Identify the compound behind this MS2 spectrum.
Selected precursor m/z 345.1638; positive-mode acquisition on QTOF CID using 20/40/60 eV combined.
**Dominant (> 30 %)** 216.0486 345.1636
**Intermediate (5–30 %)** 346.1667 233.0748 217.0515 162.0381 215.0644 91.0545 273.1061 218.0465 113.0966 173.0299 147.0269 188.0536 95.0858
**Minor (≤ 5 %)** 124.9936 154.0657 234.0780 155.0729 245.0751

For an [M+H]+ ion, the uncharged species has mass 345.1638 - 1.0073 = 344.1565 Da.
Note: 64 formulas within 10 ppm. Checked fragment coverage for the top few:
C13H23F3N2O5 +1.8 ppm, 69%
C19H24N2O2S +2.0 ppm, 82%
C11H20N8O5 +2.5 ppm, 77%
The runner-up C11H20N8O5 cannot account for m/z 124.9936, which C19H24N2O2S explains as C5H3NOS+.
Most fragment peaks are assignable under C19H24N2O2S, so it is kept (+2.0 ppm, RDBE 9).
Main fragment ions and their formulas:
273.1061 C15H17N2OS+, loss of C4H8O
233.0748 C12H13N2OS+, loss of C7H12O
216.0486 C12H10NOS+, loss of C7H15NO
215.0644 C12H11N2S+, loss of C7H14O2
188.0536 C11H10NS+, loss of C8H15NO2
124.9936 C5H3NOS+, loss of C14H22NO
113.0966 C7H13O+, loss of C12H12N2OS
95.0858 C7H11+, loss of C12H14N2O2S
91.0545 C7H7+, loss of C12H18N2O2S; benzyl/tropylium
The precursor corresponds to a C19H24N2O2S species with structure CCC(NC(=O)c1csc(CCc2ccccc2)n1)C1CCOC1.
